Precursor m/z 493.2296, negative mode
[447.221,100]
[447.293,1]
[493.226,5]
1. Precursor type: [M+HCOO]-
2. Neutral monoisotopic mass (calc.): 448.2308
3. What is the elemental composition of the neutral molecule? C21H36O10
4. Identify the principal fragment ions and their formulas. 447.221 C21H35O10-
5. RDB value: 4
6. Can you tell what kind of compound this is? Prenol lipids / Terpene glycosides
7. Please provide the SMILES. C1C2CCC(COC3OC(COC4OCC(O)(CO)C4O)C(O)C(O)C3O)C1C2(C)C
8. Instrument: Orbitrap ID-X
9. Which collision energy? NCE 15%
